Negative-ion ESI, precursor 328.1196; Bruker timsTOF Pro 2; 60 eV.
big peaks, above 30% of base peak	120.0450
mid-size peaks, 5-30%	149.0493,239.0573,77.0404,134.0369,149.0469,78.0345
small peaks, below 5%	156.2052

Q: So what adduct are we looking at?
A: [M-H]-
Q: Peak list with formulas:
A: 120.0450 C7H6NO-, 77.0404 C6H5-
Q: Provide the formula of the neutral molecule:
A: C18H19NO5
Q: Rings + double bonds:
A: 10
Q: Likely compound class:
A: Benzenoids / Benzene and substituted derivatives
Q: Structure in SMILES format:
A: COc1ccc(C(CC(=O)O)NC(=O)c2ccccc2)cc1OC
